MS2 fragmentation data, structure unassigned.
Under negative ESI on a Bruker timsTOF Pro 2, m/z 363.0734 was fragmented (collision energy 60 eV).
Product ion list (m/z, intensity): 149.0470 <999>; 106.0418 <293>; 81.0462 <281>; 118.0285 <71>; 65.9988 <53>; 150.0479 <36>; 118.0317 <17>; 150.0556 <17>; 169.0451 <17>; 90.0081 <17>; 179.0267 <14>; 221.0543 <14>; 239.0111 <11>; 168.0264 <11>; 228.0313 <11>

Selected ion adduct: [M-H]-. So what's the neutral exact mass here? 364.0806. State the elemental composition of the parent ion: C16H13F2N4O2S-. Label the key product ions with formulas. 81.0462 C4H5N2-. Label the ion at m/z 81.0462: C4H5N2-. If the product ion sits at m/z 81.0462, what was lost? C12H8F2N2O2S. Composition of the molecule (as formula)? C16H14F2N4O2S. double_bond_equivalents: 11. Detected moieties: amide, benzene ring, pyrazole, thiazole. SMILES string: c1cc(-c2nc(NC(=O)c3cnn(C)c3)sc2C)ccc1OC(F)F.
